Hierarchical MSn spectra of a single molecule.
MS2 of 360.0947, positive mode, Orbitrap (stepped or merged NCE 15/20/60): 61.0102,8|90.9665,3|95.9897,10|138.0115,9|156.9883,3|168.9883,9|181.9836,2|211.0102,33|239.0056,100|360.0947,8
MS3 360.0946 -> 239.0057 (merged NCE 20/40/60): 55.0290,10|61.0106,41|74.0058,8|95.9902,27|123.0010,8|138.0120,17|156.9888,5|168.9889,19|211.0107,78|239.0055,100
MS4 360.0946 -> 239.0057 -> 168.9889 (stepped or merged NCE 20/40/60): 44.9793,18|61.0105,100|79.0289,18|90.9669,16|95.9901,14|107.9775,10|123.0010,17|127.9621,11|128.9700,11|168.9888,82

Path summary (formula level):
C16H18N5OS2+ -(C8H11N)-> C8H7N4OS2+ -(C2H2N2O)-> C6H5N2S2+
Adduct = [M+H]+
Formula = C16H17N5OS2
Smiles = CSc1nc(N)nc(SCC(=O)Nc2c(C)cccc2C)c1C#N
